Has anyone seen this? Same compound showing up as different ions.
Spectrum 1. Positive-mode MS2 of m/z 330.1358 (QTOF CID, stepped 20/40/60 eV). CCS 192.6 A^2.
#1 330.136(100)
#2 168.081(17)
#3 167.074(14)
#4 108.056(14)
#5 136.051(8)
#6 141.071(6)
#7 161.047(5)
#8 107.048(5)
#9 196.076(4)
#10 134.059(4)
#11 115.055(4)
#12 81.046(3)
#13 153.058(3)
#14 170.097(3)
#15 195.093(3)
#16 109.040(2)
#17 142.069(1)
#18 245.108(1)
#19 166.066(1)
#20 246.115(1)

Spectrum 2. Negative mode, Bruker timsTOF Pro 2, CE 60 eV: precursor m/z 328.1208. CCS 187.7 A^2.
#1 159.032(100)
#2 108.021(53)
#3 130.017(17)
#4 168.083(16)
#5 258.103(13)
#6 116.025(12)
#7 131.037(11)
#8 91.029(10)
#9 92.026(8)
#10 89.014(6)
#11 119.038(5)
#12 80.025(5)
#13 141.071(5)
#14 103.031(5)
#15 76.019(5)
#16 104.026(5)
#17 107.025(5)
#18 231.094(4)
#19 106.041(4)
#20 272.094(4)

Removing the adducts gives 329.1285 from 330.1358 as [M+H]+, 329.1281 from 328.1208 as [M-H]-.
Formula	C19H15N5O
Fragments	from the [M-H]- precursor, 168.083 C12H10N-, 159.032 C7H3N4O-, 131.037 C6H3N4-, 116.025 C6H2N3-, 91.029 C5H3N2-
Smiles	O=C(Nc1ccc2nncn2c1)c1cncc(-c2cccc(C)c2)c1
